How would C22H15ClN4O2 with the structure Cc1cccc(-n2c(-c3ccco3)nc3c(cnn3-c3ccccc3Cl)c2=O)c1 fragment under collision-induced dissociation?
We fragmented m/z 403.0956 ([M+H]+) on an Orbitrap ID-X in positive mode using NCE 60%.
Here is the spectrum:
Peak: 65.038 / 4, Peak: 91.054 / 32, Peak: 95.013 / 8, Peak: 109.065 / 13, Peak: 119.060 / 9, Peak: 184.076 / 100, Peak: 235.074 / 19, Peak: 339.124 / 7
